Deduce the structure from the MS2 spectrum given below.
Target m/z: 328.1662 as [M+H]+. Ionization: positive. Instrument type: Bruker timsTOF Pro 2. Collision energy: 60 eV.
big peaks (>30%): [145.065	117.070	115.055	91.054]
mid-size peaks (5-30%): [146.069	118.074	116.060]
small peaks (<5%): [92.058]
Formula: C18H21N3O3
Groups: amide, benzene ring
Smiles: Cc1noc(C)c1N(C)C(=O)CNC(=O)c1ccc2c(c1)CCC2
